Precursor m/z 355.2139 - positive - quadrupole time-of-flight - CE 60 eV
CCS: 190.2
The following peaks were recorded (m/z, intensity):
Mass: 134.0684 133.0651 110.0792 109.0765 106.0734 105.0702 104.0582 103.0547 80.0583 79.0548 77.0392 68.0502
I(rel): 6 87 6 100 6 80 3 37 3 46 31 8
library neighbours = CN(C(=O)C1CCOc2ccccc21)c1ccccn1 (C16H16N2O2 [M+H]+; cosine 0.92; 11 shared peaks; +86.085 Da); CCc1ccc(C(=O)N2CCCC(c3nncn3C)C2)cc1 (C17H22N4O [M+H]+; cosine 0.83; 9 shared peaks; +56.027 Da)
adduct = [M+H]+
formula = C20H26N4O2
smiles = N1(C(=O)c2ccc(CC)cc2)CCN(C(=O)Cc2c(C)n[nH]c2C)CC1
